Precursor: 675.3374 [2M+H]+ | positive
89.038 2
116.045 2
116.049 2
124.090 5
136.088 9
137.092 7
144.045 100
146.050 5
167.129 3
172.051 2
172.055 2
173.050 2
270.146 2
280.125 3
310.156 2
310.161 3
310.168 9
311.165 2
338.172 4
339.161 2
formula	C17H19N7O
fragments	338.172 C17H20N7O+; 144.045 C9H6NO+; 136.088 C7H10N3+
smiles	c1(CN(C)C(=O)c2ccc(-n3ccnn3)cc2)nnc(C2CC2)n1C
instrument	Bruker timsTOF Pro 2
collision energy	60 eV
ccs	252.9
